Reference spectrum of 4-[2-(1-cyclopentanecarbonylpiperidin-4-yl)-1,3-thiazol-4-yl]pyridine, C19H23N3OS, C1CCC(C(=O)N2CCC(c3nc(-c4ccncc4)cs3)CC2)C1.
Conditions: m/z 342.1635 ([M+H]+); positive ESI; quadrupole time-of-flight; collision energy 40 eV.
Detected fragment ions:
69.0713: 3; 163.0331: 4; 189.0494: 3; 203.0643: 5; 229.0803: 11; 244.0911: 8; 246.1066: 100; 342.1646: 14
CCS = 187.7
